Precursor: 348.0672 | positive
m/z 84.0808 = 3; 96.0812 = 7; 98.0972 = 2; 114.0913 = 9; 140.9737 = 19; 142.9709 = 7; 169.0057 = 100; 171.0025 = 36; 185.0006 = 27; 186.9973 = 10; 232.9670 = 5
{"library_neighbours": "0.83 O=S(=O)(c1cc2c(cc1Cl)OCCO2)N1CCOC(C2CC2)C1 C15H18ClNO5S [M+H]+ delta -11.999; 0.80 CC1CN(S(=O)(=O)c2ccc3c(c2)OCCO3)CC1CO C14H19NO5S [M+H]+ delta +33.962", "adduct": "[M+H]+", "candidate_formulas": "C14H18ClNO5S (+1.4 ppm), C18H12F3NOS (+2.2 ppm), C12H15ClFN5O2S (-5.7 ppm); 103 CHNOPSFCl formulas within 10 ppm", "formula": "C14H18ClNO5S", "smiles": "O=S(=O)(c1cc2c(cc1Cl)OCCO2)N1CC(C)C(CO)C1", "instrument": "Bruker timsTOF Pro 2", "collision_energy": "40 eV", "ccs": "170.3"}
